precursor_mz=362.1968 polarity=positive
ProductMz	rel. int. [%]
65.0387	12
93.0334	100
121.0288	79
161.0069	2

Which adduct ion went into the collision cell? [M+H]+
Which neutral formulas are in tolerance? C20H27NO5 (+1.7 ppm), C18H29F2NO2S (+2.3 ppm), C14H28N5O4P (+4.5 ppm), C21H28FNOS (+5.4 ppm); 44 CHNOPSFCl formulas within 10 ppm
Anyone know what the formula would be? C20H27NO5
Formula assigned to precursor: C20H28NO5+
Translate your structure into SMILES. C(C(=O)O)N(C(=O)c1cccc(OC2CCCCC2)c1)C1CCOCC1
Which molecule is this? 2-{1-[3-(cyclohexyloxy)phenyl]-N-(oxan-4-yl)formamido}acetic acid
MS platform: Bruker timsTOF Pro 2
Collision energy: 60 eV
Collision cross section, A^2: 193.1
